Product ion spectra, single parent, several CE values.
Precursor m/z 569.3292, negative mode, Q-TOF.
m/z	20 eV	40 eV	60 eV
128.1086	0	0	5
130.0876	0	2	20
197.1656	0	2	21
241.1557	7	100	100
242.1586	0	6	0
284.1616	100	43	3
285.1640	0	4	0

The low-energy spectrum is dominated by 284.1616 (C13H22N3O4-), the high-energy spectrum by 241.1557 (C12H21N2O3-).
adduct	[2M-H]-
formula	C13H23N3O4
smiles	CC(C)CC(NC(=O)C1CCCN(C(N)=O)C1)C(=O)O
